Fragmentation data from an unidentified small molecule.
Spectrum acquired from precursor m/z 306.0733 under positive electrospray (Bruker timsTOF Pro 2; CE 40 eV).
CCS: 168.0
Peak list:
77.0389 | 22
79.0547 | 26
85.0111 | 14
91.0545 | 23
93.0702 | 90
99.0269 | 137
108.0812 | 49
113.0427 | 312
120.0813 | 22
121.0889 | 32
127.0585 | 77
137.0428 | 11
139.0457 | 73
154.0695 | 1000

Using [M+H]+, the arithmetic 306.0733 - 1.0073 gives 305.0660 Da for M.
Formula: C14H15N3OS2, +1.2 ppm, RDBE 9 (one of 61 candidates at 10 ppm).
Assign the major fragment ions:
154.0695 C8H12NS+, loss of C6H4N2OS
139.0457 C7H9NS+, loss of C7H7N2OS
Which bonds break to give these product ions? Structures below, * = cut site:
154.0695 *Cc1nc(C(C)(C)C)cs1
139.0457 *c1nc(C(C)(C)C)cs1
Here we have 3-[(4-tert-butyl-1,3-thiazol-2-yl)methyl]-3H,4H-thieno[2,3-d]pyrimidin-4-one, C14H15N3OS2, whose SMILES is CC(C)(C)c1csc(Cn2cnc3sccc3c2=O)n1.
